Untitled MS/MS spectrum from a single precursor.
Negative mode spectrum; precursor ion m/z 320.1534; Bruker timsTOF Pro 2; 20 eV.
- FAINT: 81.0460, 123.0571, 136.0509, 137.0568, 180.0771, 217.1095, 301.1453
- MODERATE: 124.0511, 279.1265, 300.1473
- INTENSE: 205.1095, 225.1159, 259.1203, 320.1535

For [M-H]- the neutral molecule weighs 320.1534 + 1.0073 = 321.1607.
25 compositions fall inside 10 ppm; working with C15H20FN5O2 (+1.8 ppm; RDBE 8).
Diagnostic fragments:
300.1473 C15H18N5O2-, loss of hydrogen fluoride (FH)
259.1203 C13H15N4O2-, loss of C2H4FN
225.1159 C10H14FN4O-, loss of C5H5NO
217.1095 C11H13N4O-, loss of C4H6FNO
205.1095 C10H13N4O-, loss of C5H6FNO
124.0511 C5H6N3O-, loss of C10H13FN2O
ID: n1oc(CN2CC(F)CC2CNC(=O)c2c[nH]c(C)n2)cc1C  FORMULA: C15H20FN5O2
